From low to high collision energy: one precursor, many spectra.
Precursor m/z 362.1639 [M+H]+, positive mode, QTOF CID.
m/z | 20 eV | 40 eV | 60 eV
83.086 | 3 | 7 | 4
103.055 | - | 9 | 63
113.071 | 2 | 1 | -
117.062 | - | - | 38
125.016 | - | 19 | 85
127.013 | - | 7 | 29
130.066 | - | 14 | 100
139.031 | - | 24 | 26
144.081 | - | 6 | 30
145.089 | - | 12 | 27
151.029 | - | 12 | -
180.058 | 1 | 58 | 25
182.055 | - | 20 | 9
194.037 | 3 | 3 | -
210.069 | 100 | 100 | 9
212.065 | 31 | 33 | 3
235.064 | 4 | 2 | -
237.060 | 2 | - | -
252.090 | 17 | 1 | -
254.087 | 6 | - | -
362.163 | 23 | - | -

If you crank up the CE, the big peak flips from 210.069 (C11H13ClNO+) to 130.066 (C9H8N+).
FRAGMENTS	252.090 C12H15ClN3O+; 210.069 C11H13ClNO+; 180.058 C10H11ClN+; 145.089 C10H11N+; 144.081 C10H10N+; 139.031 C8H8Cl+; 130.066 C9H8N+; 125.016 C7H6Cl+
FORMULA	C19H24ClN3O2
SMILES	Clc1ccc(C2CN(Cc3noc(C4CCCCC4)n3)CCO2)cc1
